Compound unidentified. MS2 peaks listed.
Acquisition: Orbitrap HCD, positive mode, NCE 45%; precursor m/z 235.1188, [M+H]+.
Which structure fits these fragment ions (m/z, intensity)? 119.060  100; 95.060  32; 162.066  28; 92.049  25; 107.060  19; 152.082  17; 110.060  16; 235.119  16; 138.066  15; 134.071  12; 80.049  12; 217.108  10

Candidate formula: C11H14N4O2. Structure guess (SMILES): CCc1nccn1-c1c(C(=O)O)c(C)nn1C.
